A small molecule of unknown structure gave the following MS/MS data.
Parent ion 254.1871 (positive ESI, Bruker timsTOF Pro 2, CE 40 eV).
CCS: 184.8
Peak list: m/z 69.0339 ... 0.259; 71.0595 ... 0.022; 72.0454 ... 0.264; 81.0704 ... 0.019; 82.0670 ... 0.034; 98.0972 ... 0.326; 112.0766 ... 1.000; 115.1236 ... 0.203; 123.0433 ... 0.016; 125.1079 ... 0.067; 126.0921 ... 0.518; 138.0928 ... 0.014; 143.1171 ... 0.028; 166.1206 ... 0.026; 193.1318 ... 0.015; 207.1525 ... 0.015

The [M+H]+ assignment implies a neutral mass of 254.1871 - 1.0073 = 253.1798 Da.
Neutral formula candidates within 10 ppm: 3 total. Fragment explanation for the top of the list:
C10H24FN3O3 -1.4 ppm, 9%
C13H23N3O2 +3.1 ppm, 97%
C8H24ClN7 +6.5 ppm, 8%
Highest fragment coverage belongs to C13H23N3O2, which deviates by +3.1 ppm and has RDBE 4.
Key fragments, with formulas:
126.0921 C7H12NO+, loss of C6H12N2O
125.1079 C7H13N2+, loss of C6H11NO2
115.1236 C6H15N2+, loss of C7H9NO2
112.0766 C6H10NO+, loss of C7H14N2O
98.0972 C6H12N+, loss of C7H12N2O2
72.0454 C3H6NO+, loss of C10H18N2O
69.0339 C4H5O+, loss of C9H19N3O
Correct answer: CC1CC(=O)NC(C(=O)N2CCNC(C)(C)C2)C1 with formula C13H23N3O2
